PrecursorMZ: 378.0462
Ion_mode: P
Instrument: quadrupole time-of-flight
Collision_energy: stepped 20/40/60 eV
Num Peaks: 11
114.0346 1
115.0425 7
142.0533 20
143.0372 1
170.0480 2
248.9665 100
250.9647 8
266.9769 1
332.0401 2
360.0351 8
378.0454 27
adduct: [M+H]+
neutral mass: 377.0375
formula: C16H16BrN3O3
precursor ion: C16H17BrN3O3+
fragments: 360.0351 C16H15BrN3O2+; 248.9665 C10H6BrN2O+; 142.0533 C9H6N2+
smiles: O=C(O)C1CCCN(C(=O)c2ccn(-c3cccc(Br)c3)n2)C1
name: 1-[1-(3-bromophenyl)-1H-pyrazole-3-carbonyl]piperidine-3-carboxylic acid
